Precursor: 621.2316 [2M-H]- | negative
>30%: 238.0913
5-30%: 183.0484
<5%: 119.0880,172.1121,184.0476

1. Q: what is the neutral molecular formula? C15H21NO4S
2. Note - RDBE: 6
3. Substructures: carboxylic acid, sulfonamide, benzene ring
4. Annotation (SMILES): Cc1cc(C)c(S(=O)(=O)N(CCC(=O)O)C2CC2)c(C)c1
5. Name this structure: 3-(N-cyclopropyl-2,4,6-trimethylbenzenesulfonamido)propanoic acid
6. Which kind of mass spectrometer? Bruker timsTOF Pro 2
7. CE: 60 eV
8. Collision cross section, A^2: 234.2
